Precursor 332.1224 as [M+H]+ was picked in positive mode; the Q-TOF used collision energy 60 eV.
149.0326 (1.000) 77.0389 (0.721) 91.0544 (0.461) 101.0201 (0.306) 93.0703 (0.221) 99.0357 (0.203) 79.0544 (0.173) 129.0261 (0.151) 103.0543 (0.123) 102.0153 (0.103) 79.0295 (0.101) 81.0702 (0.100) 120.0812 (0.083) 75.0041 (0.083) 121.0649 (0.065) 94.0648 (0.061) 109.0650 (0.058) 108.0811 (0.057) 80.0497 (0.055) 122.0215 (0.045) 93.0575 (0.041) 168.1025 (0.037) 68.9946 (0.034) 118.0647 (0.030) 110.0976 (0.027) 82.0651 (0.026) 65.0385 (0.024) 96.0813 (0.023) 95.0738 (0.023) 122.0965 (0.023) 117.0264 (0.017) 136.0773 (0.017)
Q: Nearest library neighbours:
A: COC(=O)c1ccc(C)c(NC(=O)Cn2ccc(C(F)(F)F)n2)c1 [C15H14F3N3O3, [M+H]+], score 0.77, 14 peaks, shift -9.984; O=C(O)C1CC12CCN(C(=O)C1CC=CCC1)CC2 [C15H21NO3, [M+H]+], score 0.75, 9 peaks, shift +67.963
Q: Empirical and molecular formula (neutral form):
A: C14H16F3N3O3
Q: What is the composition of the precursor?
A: C14H17F3N3O3+
Q: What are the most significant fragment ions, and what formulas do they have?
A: 149.0326 C5H4F3N2+, 129.0261 C5H3F2N2+, 103.0543 C8H7+, 99.0357 C4H4FN2+, 93.0703 C7H9+, 91.0544 C7H7+, 79.0544 C6H7+, 77.0389 C6H5+
Q: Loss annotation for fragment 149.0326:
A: C9H13NO3
Q: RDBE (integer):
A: 7
Q: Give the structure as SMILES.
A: O=C(O)C1CC12CCN(C(=O)Cn1ccc(C(F)(F)F)n1)CC2
